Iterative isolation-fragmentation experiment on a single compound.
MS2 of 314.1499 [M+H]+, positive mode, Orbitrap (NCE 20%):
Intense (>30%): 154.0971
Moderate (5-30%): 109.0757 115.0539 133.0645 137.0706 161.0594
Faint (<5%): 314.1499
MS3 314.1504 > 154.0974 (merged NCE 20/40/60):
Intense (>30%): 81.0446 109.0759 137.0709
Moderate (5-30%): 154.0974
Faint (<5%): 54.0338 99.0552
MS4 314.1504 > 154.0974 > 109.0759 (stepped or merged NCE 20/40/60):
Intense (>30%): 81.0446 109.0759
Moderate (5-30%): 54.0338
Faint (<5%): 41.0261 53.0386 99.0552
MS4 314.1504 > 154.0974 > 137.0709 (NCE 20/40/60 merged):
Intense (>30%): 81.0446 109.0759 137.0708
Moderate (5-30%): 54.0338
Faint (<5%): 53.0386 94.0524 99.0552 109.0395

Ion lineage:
C17H20N3O3+ -(C10H8O2)-> C7H12N3O+ -(CH3NO)-> C6H9N2+
C17H20N3O3+ -(C10H8O2)-> C7H12N3O+ -(H3N)-> C7H9N2O+
{"formula": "C17H19N3O3", "smiles": "CCn1ccc(CC(=O)NC2CC(C(=O)O)c3ccccc32)n1"}
